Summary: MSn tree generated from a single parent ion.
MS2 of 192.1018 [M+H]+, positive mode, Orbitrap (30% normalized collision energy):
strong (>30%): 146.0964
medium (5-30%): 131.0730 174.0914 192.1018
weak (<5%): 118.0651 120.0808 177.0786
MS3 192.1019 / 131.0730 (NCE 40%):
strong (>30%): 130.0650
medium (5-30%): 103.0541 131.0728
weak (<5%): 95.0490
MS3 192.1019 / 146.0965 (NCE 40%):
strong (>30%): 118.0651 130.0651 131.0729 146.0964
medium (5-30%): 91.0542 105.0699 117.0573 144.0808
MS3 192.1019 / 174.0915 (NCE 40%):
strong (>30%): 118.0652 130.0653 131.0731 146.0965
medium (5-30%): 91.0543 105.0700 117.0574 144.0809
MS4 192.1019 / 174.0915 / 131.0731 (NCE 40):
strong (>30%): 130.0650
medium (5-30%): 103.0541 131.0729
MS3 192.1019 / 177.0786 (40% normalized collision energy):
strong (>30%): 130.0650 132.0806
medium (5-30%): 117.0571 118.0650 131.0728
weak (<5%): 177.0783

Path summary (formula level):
C11H14NO2+, minus C2H5O2 gives C9H9N+
C11H14NO2+, minus CH2O2 gives C10H12N+
C11H14NO2+, minus H2O gives C11H12NO+, minus C2H3O gives C9H9N+
C11H14NO2+, minus CH3 gives C10H11NO2+
Q: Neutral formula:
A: C11H13NO2
Q: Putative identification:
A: 1-methyl-1,2,3,4-tetrahydroquinoline-3-carboxylic acid
Q: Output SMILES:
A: CN1CC(C(=O)O)Cc2ccccc21
